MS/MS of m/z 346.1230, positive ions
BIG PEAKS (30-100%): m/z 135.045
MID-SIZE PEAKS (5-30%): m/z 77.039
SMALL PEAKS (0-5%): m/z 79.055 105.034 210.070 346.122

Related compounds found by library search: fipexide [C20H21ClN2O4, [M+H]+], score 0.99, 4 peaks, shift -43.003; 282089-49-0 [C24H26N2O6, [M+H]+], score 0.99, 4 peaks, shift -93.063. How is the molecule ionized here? [M+H]+. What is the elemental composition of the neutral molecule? C17H19N3O3S. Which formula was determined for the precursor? C17H20N3O3S+. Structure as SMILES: Cc1nc(C(=O)N2CCN(Cc3ccc4c(c3)OCO4)CC2)cs1. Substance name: 1-[(1,3-dioxaindan-5-yl)methyl]-4-(2-methyl-1,3-thiazole-4-carbonyl)piperazine. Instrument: Bruker timsTOF Pro 2. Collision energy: stepped 20/40/60 eV. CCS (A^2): 186.1.
